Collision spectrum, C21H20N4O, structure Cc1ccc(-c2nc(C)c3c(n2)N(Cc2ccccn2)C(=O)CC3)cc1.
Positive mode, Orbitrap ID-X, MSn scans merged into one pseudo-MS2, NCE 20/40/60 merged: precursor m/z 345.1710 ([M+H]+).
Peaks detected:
30-100% | 110.0599 / 252.1132 [C15H14N3O+] / 345.1709 [C21H21N4O+]
5-30% | 65.0385 / 92.0493 [C6H6N+] / 118.0650 / 224.1183 [C14H14N3+]
0-5% | 303.1606 [C19H19N4+]
